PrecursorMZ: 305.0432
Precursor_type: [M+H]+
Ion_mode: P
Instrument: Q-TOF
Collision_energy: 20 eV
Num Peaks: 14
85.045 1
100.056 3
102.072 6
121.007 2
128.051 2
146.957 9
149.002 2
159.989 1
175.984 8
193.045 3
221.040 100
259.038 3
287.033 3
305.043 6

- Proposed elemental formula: C11H13FN2O3S2
- Annotation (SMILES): C1(F)=CCCN(C(=O)CNS(=O)(=O)c2cccs2)C1
